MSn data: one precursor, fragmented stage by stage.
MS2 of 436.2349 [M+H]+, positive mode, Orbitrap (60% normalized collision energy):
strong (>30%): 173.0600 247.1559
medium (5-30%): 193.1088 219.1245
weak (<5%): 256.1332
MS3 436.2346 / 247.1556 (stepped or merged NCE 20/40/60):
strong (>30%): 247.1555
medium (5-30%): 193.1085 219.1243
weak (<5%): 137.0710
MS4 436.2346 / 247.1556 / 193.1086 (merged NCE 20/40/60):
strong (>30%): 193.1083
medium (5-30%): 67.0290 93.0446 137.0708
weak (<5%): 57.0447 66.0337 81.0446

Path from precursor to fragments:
C24H30N5O3+, minus C11H11NO2 gives C13H19N4O+, minus C4H6 gives C9H13N4O+
1. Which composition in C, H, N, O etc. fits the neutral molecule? C24H29N5O3
2. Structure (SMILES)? c1(N2CCOCC2)cc(N2CCCC(NC(=O)c3coc4ccc(CC)cc34)C2)ncn1
